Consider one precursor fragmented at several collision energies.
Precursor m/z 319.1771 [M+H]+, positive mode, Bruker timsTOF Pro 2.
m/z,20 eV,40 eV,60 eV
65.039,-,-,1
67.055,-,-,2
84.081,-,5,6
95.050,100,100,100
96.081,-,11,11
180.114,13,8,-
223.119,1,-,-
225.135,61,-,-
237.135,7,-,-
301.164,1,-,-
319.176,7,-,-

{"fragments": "225.135 C10H17N4O2+; 180.114 C9H14N3O+; 96.081 C6H10N+; 95.050 C6H7O+", "formula": "C16H22N4O3", "smiles": "Cc1noc(CN2CCCCC(NCc3ccoc3C)C2=O)n1"}
